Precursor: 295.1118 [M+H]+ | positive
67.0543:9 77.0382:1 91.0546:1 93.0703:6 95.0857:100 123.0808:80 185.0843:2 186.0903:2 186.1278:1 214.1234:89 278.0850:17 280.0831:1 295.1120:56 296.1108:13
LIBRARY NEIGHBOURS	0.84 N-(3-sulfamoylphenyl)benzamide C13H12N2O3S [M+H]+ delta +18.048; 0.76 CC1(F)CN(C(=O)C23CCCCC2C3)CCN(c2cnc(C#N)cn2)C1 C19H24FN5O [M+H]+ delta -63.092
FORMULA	C14H18N2O3S
PRECURSOR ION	C14H19N2O3S+
SMILES	NS(=O)(=O)c1cccc(NC(=O)C23CCC(CC2)C3)c1
NAME	N-(3-sulfamoylphenyl)bicyclo[2.2.1]heptane-1-carboxamide
INSTRUMENT	Bruker timsTOF Pro 2
COLLISION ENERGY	stepped 20/40/60 eV
CCS	174.6
